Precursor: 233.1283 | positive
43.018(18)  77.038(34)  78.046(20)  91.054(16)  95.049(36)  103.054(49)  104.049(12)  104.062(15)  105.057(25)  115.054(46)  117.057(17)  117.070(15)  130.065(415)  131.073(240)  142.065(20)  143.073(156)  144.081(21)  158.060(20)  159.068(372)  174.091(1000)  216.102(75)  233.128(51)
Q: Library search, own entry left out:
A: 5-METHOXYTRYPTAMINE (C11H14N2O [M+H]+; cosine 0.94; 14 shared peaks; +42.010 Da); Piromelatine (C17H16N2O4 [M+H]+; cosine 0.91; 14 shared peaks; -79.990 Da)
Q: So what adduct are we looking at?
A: [M+H]+
Q: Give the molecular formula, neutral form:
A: C13H16N2O2
Q: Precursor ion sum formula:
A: C13H17N2O2+
Q: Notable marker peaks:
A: 130.065 = indolylmethyl (quinolinium); 77.038 = phenyl
Q: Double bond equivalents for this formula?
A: 7
Q: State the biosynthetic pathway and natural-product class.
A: Alkaloids; Tryptophan alkaloids; Simple indole alkaloids
Q: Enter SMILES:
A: COc1ccc2[nH]cc(CCNC(C)=O)c2c1
Q: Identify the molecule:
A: Melatonin
Q: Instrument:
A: Orbitrap ID-X, MSn scans merged into one pseudo-MS2
Q: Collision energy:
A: NCE 15/20/40/60 merged
